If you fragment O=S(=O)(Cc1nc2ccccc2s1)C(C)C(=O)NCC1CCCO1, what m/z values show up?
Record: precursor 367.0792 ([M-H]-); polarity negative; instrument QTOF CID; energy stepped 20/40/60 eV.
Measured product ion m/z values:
strong (>30%): 148.023 [C8H6NS-] 176.054 367.080 [C16H19N2O4S2-]
medium (5-30%): 134.008 [C7H4NS-] 147.015 [C8H5NS-] 162.038 210.976 [C8H5NO2S2-] 240.017 [C10H10NO2S2-]
weak (<5%): 123.014 303.117
CCS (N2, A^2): 182.8
